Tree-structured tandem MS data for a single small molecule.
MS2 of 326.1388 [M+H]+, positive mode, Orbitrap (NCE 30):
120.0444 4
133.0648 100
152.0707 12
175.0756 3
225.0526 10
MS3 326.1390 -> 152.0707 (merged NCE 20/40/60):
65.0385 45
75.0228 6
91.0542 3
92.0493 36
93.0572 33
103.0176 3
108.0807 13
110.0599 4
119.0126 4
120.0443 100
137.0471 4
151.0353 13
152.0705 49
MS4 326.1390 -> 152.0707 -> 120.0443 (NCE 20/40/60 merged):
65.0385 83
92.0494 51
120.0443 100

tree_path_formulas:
C19H20NO4+ -(C11H10O2)-> C8H10NO2+ -(CH4O)-> C7H6NO+
1. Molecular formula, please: C19H19NO4
2. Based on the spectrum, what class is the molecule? Benzene and substituted derivatives
3. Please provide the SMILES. COC(=O)c1ccc(NC(=O)CCc2ccc3c(c2)CCO3)cc1
